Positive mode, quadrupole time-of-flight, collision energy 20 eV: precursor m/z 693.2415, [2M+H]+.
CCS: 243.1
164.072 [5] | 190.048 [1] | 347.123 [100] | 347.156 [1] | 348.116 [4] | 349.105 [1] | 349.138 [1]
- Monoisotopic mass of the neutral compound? 346.1163
- So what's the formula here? C15H20F2N2O3S
- What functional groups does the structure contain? sulfone, urea, benzene ring, aryl fluoride
- Structure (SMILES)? O=C(NCCc1ccc(F)c(F)c1)NCC1CCS(=O)(=O)CC1
